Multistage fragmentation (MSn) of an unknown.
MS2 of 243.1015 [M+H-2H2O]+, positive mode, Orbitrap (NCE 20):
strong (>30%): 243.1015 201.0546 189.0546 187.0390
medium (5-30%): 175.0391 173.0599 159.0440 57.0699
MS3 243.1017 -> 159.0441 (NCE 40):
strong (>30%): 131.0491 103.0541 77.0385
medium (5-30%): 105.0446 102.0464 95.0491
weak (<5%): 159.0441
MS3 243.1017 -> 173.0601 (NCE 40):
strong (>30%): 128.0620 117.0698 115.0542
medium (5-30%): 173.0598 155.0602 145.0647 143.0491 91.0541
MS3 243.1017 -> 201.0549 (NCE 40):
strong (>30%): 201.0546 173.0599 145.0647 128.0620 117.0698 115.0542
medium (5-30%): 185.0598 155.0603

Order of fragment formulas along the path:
C15H15O3+ -(C5H8O)-> C10H7O2+
C15H15O3+ -(C4H6O)-> C11H9O2+
C15H15O3+ -(C3H6)-> C12H9O3+
1. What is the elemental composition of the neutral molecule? C15H18O5
2. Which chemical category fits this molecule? Coumarins and derivatives
3. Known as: Meranzin
4. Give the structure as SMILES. COc1ccc2ccc(=O)oc2c1CC(O)C(C)(C)O
